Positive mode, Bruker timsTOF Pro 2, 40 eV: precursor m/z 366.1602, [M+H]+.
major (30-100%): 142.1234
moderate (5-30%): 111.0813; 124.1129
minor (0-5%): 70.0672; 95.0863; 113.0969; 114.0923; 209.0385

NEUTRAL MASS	365.1522
CANDIDATE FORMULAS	C16H23N5O3S (+2.1 ppm), C17H16FN9 (+4.5 ppm), C18H24ClN3O3 (+6.3 ppm), C14H22F3N5OS (+8.8 ppm), C13H25ClFN7S (-9.7 ppm); 70 CHNOPSFCl formulas within 10 ppm
FORMULA	C16H23N5O3S
FRAGMENTS	142.1234 C8H16NO+, 124.1129 C8H14N+, 113.0969 C7H13O+, 111.0813 C7H11O+, 95.0863 C7H11+
NAME	(2-ethyl-1-{[1-(4-methanesulfonylphenyl)-1H-1,2,3,4-tetrazol-5-yl]methyl}pyrrolidin-2-yl)methanol
SMILES	CCC1(CO)CCCN1Cc1nnnn1-c1ccc(S(C)(=O)=O)cc1
